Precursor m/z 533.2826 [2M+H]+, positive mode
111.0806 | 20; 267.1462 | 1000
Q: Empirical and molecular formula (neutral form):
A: C12H18N4O3
Q: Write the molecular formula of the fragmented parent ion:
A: C24H37N8O6+
Q: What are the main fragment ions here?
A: 267.1462 C12H19N4O3+
Q: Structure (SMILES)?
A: N(CCc1n[nH]c(=O)[nH]1)C(=O)C1(C)CC2CCC1O2
Q: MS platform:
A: Bruker timsTOF Pro 2
Q: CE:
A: 20 eV
Q: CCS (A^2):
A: 220.2
